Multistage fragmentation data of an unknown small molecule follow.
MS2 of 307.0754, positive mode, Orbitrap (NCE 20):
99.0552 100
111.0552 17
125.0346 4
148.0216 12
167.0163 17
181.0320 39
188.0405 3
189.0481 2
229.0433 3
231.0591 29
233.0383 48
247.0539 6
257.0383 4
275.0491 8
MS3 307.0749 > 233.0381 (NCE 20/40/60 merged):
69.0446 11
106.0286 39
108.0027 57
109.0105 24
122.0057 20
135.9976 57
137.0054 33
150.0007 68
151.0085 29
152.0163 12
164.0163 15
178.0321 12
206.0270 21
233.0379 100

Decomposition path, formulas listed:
C14H15N2O4S+ -(C3H6O2)-> C11H9N2O2S+
Question: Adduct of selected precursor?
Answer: [M+H]+
Question: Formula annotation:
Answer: C14H14N2O4S
Question: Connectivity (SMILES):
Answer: COC(=O)c1ccccc1SCC(=O)Nc1cc(C)on1
